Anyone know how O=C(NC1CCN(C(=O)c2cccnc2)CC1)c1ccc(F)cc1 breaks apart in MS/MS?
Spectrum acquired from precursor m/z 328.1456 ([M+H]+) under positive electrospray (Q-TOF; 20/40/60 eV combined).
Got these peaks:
123.0249 999 C7H4FO+
328.1461 761 C18H19FN3O2+
95.0298 268 C6H4F+
106.0293 220 C6H4NO+
78.0346 138
189.1033 89
108.0451 50
75.0236 26
80.0501 24
CCS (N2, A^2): 182.6
